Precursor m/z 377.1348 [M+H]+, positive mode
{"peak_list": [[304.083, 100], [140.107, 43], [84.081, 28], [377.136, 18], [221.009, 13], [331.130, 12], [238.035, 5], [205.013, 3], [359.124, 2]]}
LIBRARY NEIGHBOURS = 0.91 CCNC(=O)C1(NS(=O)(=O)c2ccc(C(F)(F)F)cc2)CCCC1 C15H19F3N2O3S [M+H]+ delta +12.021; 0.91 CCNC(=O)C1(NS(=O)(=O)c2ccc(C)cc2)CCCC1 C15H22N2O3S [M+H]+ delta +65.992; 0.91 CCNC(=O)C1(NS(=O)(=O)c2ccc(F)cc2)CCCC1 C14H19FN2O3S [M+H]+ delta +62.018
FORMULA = C16H22F2N2O4S
FRAGMENTS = 331.130 C15H21F2N2O2S+; 304.083 C13H16F2NO3S+; 238.035 C8H10F2NO3S+; 221.009 C8H7F2O3S+; 205.013 C8H7F2O2S+; 140.107 C8H14NO+; 84.081 C5H10N+
SMILES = CCNC(=O)C1(NS(=O)(=O)c2ccc(OCC(F)F)cc2)CCCC1
NAME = 1-[4-(2,2-difluoroethoxy)benzenesulfonamido]-N-ethylcyclopentane-1-carboxamide
INSTRUMENT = Bruker timsTOF Pro 2
COLLISION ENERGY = 20 eV
CCS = 185.0
